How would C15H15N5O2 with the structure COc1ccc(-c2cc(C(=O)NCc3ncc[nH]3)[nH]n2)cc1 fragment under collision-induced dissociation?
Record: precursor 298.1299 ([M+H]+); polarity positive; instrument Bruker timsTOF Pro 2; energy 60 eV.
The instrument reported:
pico 201.0666 intens. 0.14 <C11H9N2O2+>
pico 186.0425 intens. 0.03
pico 173.0712 intens. 0.05 <C10H9N2O+>
pico 158.0483 intens. 0.03
pico 146.0605 intens. 1.00
pico 145.0651 intens. 0.02
pico 131.0371 intens. 0.02
pico 119.0495 intens. 0.04
pico 117.0578 intens. 0.05
pico 116.0501 intens. 0.06
pico 103.0422 intens. 0.09
pico 102.0471 intens. 0.04
pico 91.0550 intens. 0.16 <C7H7+>
pico 89.0388 intens. 0.02 <C7H5+>
pico 81.0454 intens. 0.22 <C4H5N2+>
pico 78.0467 intens. 0.02 <C6H6+>
pico 77.0392 intens. 0.02 <C6H5+>
